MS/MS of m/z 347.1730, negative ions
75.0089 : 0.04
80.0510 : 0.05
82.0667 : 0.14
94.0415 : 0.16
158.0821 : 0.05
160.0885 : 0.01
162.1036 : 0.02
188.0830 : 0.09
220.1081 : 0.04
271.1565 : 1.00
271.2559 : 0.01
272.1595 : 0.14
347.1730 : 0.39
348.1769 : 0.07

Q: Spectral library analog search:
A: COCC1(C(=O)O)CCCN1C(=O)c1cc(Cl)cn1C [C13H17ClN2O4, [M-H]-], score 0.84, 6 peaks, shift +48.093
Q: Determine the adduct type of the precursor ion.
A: [M-H]-
Q: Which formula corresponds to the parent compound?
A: C17H24N4O4
Q: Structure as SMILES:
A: COCC1(C(=O)O)CCCN1C(=O)C1CCN(c2cnccn2)CC1
Q: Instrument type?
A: Bruker timsTOF Pro 2
Q: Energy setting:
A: stepped 20/40/60 eV
Q: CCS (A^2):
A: 185.2
